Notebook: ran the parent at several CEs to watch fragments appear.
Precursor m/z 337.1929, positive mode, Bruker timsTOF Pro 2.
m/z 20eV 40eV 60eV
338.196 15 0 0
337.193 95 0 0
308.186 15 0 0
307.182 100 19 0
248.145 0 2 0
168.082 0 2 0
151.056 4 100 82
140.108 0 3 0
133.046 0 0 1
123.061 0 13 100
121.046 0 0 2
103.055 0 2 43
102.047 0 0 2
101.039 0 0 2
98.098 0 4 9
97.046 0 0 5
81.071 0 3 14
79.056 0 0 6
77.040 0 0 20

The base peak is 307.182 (C17H24FN2O2+) when the collision energy is low and 123.061 (C8H8F+) when it is high.
Q: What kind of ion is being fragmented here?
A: [M+H]+
Q: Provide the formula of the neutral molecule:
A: C18H25FN2O3
Q: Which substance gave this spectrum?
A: N-(4-{[2-(6-fluoro-2,4-dihydro-1,3-benzodioxin-8-yl)ethyl]amino}cyclohexyl)acetamide
Q: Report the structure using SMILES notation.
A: CC(=O)NC1CCC(NCCc2cc(F)cc3c2OCOC3)CC1
